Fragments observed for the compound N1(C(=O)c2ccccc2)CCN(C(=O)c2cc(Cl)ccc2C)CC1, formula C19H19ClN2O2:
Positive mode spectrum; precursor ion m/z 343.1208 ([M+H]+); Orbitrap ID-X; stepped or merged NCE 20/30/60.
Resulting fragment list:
77.038 2 C6H5+
89.038 4 C7H5+
95.049 25
105.033 85 C7H5O+
125.015 53 C7H6Cl+
141.010 4 C7H6ClO+
143.026 7
153.010 100 C8H6ClO+
343.120 5 C19H20ClN2O2+
